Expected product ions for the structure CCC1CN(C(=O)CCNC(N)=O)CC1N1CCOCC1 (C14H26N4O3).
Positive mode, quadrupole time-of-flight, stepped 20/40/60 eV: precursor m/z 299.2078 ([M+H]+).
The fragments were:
299.2082 | 31% = C14H27N4O3+
282.1816 | 100% = C14H24N3O3+
256.2024 | 58% = C13H26N3O2+
239.1760 | 23% = C13H23N2O2+
226.1192 | 5% = C10H16N3O3+
195.1133 | 13% = C10H15N2O2+
185.1655 | 10% = C10H21N2O+
183.1131 | 8% = C9H15N2O2+
168.1391 | 6% = C10H18NO+
152.1075 | 11% = C9H14NO+
140.1077 | 5% = C8H14NO+
129.1026 | 6% = C6H13N2O+
126.0911 | 3% = C7H12NO+
124.0761 | 3% = C7H10NO+
112.0761 | 6% = C6H10NO+
100.0760 | 9% = C5H10NO+
98.0966 | 85% = C6H12N+
88.0759 | 7% = C4H10NO+
81.0700 | 5% = C6H9+
70.0652 | 3% = C4H8N+
